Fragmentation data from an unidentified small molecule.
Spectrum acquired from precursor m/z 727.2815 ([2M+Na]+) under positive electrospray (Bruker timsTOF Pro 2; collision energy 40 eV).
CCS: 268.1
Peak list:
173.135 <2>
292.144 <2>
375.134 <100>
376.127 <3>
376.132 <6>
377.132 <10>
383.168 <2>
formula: C17H24N2O4S
smiles: CCN(CC1CCCO1)C(=O)c1ccc(S(=O)(=O)NC2CC2)cc1
